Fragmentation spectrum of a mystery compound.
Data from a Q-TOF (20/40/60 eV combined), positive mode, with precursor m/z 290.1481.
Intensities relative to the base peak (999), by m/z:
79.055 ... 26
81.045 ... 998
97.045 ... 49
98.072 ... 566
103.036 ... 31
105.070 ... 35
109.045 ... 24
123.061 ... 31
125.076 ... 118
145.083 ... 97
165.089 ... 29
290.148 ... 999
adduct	[M+H]+
neutral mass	289.1402
precursor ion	C13H19F3N3O+
formula	C13H18F3N3O
rdbe	5
groups	amide; imidazole; trifluoromethyl
smiles	O=C(CC1CCC(C(F)(F)F)CC1)NCc1ncc[nH]1
